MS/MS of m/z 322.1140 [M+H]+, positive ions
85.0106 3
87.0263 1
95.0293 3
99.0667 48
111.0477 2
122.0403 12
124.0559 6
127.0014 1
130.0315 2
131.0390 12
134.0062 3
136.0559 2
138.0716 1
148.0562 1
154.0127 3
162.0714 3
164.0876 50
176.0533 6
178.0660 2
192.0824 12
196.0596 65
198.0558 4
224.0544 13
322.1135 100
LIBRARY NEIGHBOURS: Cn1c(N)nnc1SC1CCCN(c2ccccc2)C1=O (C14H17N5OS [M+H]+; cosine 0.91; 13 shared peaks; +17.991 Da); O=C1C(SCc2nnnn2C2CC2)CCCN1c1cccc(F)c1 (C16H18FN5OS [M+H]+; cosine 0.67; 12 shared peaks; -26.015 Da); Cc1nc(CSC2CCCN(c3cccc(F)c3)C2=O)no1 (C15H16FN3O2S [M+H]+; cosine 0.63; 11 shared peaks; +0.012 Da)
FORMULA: C14H16FN5OS
GROUPS: lactam, thioether, benzene ring, aryl fluoride
SMILES: Cn1c(N)nnc1SC1CCCN(c2ccccc2F)C1=O
INSTRUMENT: Bruker timsTOF Pro 2
COLLISION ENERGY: stepped 20/40/60 eV
CCS: 172.3
